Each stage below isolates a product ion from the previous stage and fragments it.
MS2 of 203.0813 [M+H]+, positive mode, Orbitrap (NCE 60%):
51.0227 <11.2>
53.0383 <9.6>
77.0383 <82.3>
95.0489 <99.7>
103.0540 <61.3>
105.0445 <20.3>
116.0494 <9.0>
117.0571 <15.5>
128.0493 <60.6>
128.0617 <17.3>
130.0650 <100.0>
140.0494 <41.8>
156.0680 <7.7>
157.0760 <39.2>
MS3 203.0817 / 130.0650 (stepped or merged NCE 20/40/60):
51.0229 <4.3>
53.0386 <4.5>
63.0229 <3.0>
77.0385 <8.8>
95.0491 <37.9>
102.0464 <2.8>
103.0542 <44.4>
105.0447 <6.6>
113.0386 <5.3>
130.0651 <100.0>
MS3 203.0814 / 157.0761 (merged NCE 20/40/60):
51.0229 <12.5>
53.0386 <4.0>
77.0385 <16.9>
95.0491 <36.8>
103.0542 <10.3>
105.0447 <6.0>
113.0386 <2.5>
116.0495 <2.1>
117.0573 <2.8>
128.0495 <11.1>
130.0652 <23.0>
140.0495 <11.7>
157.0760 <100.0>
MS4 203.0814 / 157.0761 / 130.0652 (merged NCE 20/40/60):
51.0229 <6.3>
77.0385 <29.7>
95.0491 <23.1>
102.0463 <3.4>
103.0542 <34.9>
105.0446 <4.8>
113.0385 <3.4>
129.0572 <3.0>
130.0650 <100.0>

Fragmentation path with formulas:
C11H11N2O2+, minus CH2O2 gives C10H9N2+, minus CHN gives C9H8N+
Which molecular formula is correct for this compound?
C11H10N2O2
Proposed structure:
O=C(O)Cn1ccc(-c2ccccc2)n1
